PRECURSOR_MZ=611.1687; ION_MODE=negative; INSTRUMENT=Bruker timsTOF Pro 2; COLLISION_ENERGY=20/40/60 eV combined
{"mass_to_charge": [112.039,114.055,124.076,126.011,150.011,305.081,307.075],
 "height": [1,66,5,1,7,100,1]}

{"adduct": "[2M-H]-", "formula": "C14H15ClN4O2", "groups": "carboxylic acid; tertiary amine; benzene ring; pyrrolidine; aryl chloride", "smiles": "c1cc(Cl)ccc1-n1cc(CN2CCCC2C(=O)O)nn1"}
